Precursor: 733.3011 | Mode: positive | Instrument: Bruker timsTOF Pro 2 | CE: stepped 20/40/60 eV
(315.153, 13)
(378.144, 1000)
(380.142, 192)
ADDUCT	[2M+Na]+
NEUTRAL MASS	355.1550
FORMULA	C18H26ClNO4
RDBE	6
